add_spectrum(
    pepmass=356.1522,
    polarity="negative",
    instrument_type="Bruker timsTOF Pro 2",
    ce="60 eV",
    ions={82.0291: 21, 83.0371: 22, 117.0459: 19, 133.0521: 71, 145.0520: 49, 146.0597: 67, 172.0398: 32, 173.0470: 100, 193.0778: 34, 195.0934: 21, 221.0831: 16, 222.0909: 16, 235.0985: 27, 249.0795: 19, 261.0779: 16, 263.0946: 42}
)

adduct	[M-H]-
candidate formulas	C11H28N5O4PS (-1.4 ppm), C21H19N5O (+1.4 ppm), C15H21F2N5O3 (-5.0 ppm), C18H23N5OS (-8.0 ppm); 53 CHNOPSFCl formulas within 10 ppm
formula	C21H19N5O
smiles	CC1=C(C(=O)Nc2ccccc2)C(C=Cc2ccccc2)n2ncnc2N1
